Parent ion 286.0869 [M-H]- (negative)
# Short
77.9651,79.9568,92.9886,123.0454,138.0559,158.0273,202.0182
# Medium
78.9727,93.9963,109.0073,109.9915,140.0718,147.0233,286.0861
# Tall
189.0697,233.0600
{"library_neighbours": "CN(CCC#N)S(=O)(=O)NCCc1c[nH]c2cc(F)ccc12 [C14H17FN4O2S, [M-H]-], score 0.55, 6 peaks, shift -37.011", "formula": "C11H17N3O4S", "fragments": "233.0600 C8H13N2O4S-, 189.0697 C7H13N2O2S-, 140.0718 C7H10NO2-, 109.0073 CH5N2O2S-, 93.9963 CH4NO2S-", "rdbe": "5", "smiles": "CC1C2CN(S(=O)(=O)N(C)CCC#N)C1(C(=O)O)C2", "instrument": "Bruker timsTOF Pro 2", "collision_energy": "20/40/60 eV combined", "ccs": "158.3"}
